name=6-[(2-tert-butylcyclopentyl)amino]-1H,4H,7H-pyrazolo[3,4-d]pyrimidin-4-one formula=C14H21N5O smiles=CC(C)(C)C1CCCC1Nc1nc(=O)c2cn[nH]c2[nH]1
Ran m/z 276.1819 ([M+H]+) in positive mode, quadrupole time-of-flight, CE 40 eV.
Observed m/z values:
69.0706 (4, C5H9+), 83.0861 (5, C6H11+), 135.0306 (100, C5H3N4O+), 152.0570 (61, C5H6N5O+)
Collision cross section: 171.0
